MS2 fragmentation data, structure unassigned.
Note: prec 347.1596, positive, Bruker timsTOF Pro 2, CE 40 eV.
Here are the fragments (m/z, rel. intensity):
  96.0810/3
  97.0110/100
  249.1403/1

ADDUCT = [M+H]+
FORMULA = C19H23FN2OS
SMILES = O=C(Cc1ccccc1F)NCC1CCN(Cc2cccs2)CC1
NAME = 2-(2-fluorophenyl)-N-({1-[(thiophen-2-yl)methyl]piperidin-4-yl}methyl)acetamide
